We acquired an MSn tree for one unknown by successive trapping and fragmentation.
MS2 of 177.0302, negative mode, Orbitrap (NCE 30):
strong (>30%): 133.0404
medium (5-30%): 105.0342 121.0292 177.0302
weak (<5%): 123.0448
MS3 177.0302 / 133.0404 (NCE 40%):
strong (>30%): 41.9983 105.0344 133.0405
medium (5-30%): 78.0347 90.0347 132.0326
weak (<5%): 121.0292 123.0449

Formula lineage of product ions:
C8H5N2O3-, minus CO2 gives C7H5N2O-
{"adduct": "[M-H]-", "formula": "C8H6N2O3", "smiles": "O=C(O)c1ccc2[nH][nH]c(=O)c2c1"}
